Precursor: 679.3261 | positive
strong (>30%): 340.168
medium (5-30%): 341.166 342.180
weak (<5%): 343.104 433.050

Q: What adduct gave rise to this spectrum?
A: [2M+H]+
Q: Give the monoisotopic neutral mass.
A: 339.1583
Q: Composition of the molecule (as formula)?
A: C19H21N3O3
Q: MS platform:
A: Bruker timsTOF Pro 2
Q: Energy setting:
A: 40 eV
Q: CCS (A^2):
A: 262.4
